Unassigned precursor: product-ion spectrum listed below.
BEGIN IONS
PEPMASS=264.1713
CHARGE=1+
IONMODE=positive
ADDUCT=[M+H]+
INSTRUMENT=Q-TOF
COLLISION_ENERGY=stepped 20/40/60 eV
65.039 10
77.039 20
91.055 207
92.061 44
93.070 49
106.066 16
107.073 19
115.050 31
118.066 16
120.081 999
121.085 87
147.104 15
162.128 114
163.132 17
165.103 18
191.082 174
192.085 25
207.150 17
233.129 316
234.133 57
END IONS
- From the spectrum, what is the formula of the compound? C14H21N3O2
- Predicted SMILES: CNC(=O)NC(=O)CN(c1ccccc1C)C(C)C
